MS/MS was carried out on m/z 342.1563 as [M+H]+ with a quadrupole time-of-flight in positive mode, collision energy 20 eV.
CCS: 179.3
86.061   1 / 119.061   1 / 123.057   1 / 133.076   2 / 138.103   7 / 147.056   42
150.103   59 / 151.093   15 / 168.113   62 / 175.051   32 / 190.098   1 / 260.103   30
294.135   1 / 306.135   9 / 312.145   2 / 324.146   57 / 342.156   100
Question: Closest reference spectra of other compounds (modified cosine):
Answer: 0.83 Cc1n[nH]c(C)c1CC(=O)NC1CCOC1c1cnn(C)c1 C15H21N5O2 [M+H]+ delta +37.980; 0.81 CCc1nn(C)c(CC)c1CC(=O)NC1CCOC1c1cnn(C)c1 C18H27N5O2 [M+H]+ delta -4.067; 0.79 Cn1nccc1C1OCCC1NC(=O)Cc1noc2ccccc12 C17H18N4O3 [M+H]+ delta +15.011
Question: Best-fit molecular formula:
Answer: C17H19N5O3
Question: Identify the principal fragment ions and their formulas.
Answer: 324.146 C17H18N5O2+; 306.135 C17H16N5O+; 260.103 C13H14N3O3+; 175.051 C9H7N2O2+; 168.113 C8H14N3O+; 150.103 C8H12N3+; 147.056 C8H7N2O+; 138.103 C7H12N3+
Question: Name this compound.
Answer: N-[(2S,3S)-2-(1-methyl-1H-pyrazol-5-yl)oxolan-3-yl]-2-(2-oxo-2,3-dihydro-1H-1,3-benzodiazol-1-yl)acetamide
Question: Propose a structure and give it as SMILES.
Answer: Cn1nccc1C1OCCC1NC(=O)Cn1c(=O)[nH]c2ccccc21
